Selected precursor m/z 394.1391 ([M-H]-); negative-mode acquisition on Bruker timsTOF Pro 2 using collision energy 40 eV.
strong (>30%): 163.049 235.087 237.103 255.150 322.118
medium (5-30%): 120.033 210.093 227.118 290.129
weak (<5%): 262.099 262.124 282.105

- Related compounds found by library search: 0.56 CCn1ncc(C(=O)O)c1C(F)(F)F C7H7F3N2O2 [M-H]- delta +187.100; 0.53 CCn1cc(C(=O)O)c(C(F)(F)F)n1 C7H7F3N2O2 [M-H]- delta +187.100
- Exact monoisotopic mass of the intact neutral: 395.1457
- What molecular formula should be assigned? C19H20F3N3O3
- Formula, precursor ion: C19H19F3N3O3-
- Formula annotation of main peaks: 322.118 C16H15F3N3O-, 290.129 C18H16N3O-, 163.049 C6H6F3N2-, 120.033 C6H4N2O-
- Translate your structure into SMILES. n1cc(C(=O)N2CCC(C(=O)O)(c3ccccc3)CC2)c(C(F)(F)F)n1CC
